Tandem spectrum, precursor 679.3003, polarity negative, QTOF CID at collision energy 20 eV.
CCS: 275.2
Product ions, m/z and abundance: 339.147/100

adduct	[2M-H]-
neutral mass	340.1535
formula	C18H20N4O3
precursor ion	C36H39N8O6-
